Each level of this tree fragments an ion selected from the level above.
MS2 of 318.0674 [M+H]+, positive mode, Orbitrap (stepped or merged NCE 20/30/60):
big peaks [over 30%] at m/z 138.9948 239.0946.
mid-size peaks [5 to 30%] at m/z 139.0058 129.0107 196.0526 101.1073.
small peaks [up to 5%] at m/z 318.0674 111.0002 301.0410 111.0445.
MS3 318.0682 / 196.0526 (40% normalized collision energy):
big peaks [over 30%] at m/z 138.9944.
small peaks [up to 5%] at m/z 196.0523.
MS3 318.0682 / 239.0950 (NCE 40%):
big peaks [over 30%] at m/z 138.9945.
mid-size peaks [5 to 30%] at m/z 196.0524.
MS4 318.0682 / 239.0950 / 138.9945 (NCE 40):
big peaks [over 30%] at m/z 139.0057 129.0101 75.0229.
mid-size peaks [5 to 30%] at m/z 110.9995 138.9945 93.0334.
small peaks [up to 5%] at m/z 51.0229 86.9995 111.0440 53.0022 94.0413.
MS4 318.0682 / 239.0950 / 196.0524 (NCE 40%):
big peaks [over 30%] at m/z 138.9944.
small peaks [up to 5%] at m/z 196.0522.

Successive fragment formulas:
C12H17ClN3O3S+, minus C2H6N2O2S gives C10H11ClNO+
C12H17ClN3O3S+, minus HNO2S gives C12H16ClN2O+, minus C5H12N2 gives C7H4ClO+
C12H17ClN3O3S+, minus HNO2S gives C12H16ClN2O+, minus C2H5N gives C10H11ClNO+
{"formula": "C12H16ClN3O3S", "smiles": "NS(=O)(=O)N1CCCN(C(=O)c2ccc(Cl)cc2)CC1"}
